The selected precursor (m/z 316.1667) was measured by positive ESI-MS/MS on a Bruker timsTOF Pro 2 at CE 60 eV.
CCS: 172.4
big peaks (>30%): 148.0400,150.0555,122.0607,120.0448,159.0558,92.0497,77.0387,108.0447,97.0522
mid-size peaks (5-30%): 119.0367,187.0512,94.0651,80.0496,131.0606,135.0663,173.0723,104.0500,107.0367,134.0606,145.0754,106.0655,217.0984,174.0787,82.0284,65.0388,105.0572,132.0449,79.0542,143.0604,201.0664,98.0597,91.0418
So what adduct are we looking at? [M+H]+. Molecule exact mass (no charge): 315.1583. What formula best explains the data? C17H21N3O3. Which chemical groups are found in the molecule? amide, methoxy, aniline nitrogen, benzene ring, pyrrolidine. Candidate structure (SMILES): COc1ccc(C(=O)N2CCCC2)cc1NCc1cc(C)on1.
